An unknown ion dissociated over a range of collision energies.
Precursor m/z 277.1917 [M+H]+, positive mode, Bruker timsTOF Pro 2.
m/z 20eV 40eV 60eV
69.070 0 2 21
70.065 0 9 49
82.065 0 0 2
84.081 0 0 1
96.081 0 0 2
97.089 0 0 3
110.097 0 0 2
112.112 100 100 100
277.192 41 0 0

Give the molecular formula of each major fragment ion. 112.112 C7H14N+, 70.065 C4H8N+, 69.070 C5H9+
What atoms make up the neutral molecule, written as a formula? C16H24N2O2
Please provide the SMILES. COc1ccccc1NC(=O)CCN1CCC(C)CC1
